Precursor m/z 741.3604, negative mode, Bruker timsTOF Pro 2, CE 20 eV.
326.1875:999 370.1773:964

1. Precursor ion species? [2M-H]-
2. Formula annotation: C20H25N3O4
3. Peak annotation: 370.1773 C20H24N3O4-; 326.1875 C19H24N3O2-
4. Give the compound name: 2-[4-(1H-indole-2-carbonyl)piperazine-1-carbonyl]-3,3-dimethylbutanoic acid
5. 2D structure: CC(C)(C)C(C(=O)O)C(=O)N1CCN(C(=O)c2cc3ccccc3[nH]2)CC1
